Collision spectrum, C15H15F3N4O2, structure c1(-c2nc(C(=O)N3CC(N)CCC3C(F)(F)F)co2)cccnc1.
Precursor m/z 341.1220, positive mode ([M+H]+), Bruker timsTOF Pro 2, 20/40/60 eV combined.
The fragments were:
#M/Z	Relative intensity %
173.036	100
117.046	71
324.097	63
341.123	46
152.069	33
145.041	16
90.035	13
190.063	10
Ion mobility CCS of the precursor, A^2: 173.8
